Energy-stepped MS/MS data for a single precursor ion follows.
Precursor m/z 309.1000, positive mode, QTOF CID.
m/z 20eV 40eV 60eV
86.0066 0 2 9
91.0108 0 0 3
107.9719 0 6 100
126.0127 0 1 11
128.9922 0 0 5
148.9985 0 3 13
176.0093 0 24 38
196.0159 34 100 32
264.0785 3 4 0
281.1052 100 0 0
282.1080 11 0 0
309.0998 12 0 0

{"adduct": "[M+H]+", "fragments": "281.1052 C10H16F3N4S+, 196.0159 C5H5F3N3S+, 176.0093 C5H4F2N3S+", "formula": "C11H15F3N4OS", "smiles": "CC(C)CC1C(=O)NCCN1c1nc(C(F)(F)F)ns1"}
